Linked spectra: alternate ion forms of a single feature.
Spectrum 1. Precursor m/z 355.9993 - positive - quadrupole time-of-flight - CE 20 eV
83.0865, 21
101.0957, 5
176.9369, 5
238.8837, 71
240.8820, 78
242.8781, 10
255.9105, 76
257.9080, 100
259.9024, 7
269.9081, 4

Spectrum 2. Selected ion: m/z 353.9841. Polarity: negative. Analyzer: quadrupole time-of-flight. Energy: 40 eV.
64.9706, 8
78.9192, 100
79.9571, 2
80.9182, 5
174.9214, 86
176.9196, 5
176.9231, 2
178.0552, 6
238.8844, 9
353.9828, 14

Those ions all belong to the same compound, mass 354.9920 from 355.9993 as [M+H]+, 354.9914 from 353.9841 as [M-H]-.
Which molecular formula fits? C11H18BrNO3S2
Fragment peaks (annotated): from the [M+H]+ precursor, 255.9105 C5H7BrNO2S2+; 238.8837 C5H4BrO2S2+; 176.9369 C5H6BrS+; 101.0957 C6H13O+; 83.0865 C6H11+
Elucidated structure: Cc1cc(S(=O)(=O)NC(CO)C(C)(C)C)sc1Br
